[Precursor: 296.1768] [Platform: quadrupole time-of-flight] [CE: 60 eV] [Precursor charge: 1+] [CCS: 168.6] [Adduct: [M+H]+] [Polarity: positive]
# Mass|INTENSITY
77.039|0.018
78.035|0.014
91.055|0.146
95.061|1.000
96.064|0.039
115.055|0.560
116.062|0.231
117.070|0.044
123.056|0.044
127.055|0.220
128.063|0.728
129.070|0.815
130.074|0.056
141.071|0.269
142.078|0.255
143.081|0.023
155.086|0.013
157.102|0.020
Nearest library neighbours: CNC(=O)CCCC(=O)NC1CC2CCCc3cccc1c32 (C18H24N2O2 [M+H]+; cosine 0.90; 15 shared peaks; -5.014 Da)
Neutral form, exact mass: 295.1685
Possible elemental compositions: C16H26NO2P (-2.0 ppm), C18H21N3O (+3.6 ppm), C11H18FN9 (+8.8 ppm); 14 CHNOPSFCl formulas within 10 ppm
Based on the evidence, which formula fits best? C18H21N3O
Fragmentation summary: 129.070 C10H9+; 128.063 C10H8+; 95.061 C5H7N2+
Identify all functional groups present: amide; benzene ring; pyrazole
What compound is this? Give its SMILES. O=C(Cc1cc(C)[nH]n1)NCC1CC12CCc1ccccc12
